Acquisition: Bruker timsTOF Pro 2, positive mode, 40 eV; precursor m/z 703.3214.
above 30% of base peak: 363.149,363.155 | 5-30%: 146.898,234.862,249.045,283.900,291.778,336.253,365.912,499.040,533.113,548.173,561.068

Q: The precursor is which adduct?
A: [2M+Na]+
Q: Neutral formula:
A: C17H20N6O2
Q: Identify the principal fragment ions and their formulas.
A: 363.155 C17H20N6NaO2+
